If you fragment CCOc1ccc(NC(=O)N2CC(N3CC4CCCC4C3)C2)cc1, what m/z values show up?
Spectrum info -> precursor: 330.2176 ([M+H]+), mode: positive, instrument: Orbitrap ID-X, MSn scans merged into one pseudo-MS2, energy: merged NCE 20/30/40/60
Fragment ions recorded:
* 41.0386 -> 5 C3H5+
* 55.0542 -> 4 C4H7+
* 56.0493 -> 7 C3H6N+
* 67.0541 -> 11 C5H7+
* 68.0493 -> 6 C4H6N+
* 70.0650 -> 5 C4H8N+
* 81.0697 -> 6 C6H9+
* 93.0697 -> 4 C7H9+
* 95.0854 -> 11 C7H11+
* 108.0807 -> 6 C7H10N+
* 124.1119 -> 26 C8H14N+
* 138.1276 -> 6 C9H16N+
* 150.1276 -> 100 C10H16N+
* 167.1543 -> 4 C10H19N2+
* 193.1335 -> 73 C11H17N2O+
* 330.2174 -> 44 C19H28N3O2+
